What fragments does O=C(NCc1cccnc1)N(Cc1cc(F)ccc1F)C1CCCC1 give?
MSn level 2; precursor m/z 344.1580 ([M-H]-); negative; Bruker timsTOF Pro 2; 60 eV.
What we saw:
**up to 5%** 92.0493 [C6H6N-]
**5 to 30%** 113.0187, 73.0085 [C6H-], 113.0264, 136.0198, 163.0330 [C8H4FN2O-]
**over 30%** 93.0137 [C6H2F-]
Ion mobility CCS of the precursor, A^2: 184.3
